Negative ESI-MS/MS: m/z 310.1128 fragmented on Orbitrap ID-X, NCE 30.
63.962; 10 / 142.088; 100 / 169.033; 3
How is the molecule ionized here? [M-H]-. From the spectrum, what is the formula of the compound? C15H21NO4S. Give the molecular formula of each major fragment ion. 142.088 C7H12NO2-; 63.962 O2S-. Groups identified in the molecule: carboxylic acid, sulfonamide, benzene ring, pyrrolidine. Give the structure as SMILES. CCC1(C(=O)O)CCCN1S(=O)(=O)Cc1cccc(C)c1.
